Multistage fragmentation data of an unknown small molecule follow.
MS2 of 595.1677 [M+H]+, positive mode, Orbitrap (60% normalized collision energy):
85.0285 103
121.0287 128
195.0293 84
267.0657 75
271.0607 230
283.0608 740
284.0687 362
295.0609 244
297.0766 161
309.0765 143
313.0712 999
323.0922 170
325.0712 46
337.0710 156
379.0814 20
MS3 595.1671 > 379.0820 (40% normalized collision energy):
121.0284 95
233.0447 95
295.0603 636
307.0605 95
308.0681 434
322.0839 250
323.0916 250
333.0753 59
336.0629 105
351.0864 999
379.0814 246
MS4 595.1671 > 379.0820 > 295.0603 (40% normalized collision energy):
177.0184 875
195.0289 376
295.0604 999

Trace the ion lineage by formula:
C27H31O15+ -(C6H16O8)-> C21H15O7+ -(C4H4O2)-> C17H11O5+
Formula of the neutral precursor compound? C27H30O15. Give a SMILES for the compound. O=c1cc(-c2ccc(O)cc2)oc2c(C3OC(CO)C(O)C(O)C3O)c(O)c(C3OC(CO)C(O)C(O)C3O)c(O)c12. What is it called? Vicenin 2. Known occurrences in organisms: Passiflora incarnata, Citrus reticulata, among others.
